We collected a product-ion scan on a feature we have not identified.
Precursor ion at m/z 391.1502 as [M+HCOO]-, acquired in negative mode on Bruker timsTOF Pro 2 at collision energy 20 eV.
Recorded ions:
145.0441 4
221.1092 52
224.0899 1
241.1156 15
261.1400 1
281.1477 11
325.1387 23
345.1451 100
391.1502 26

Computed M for [M+HCOO]-: 391.1502 - 44.9982 = 346.1520
Taking C16H24F2N2O2S from the 67 candidates at 10 ppm (-1.9 ppm error, RDBE 5).
Can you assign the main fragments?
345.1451 C16H23F2N2O2S-, loss of formic acid from the adduct (CH2O2)
325.1387 C16H22FN2O2S-, loss of CH3FO2
281.1477 C15H19F2N2O-, loss of C2H6O3S
241.1156 C12H15F2N2O-, loss of C5H10O3S
221.1092 C12H14FN2O-, loss of C5H11FO3S
We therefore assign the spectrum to CC(CS(C)=O)NC(=O)NC(c1ccc(F)cc1F)C(C)(C)C, a compound of formula C16H24F2N2O2S.
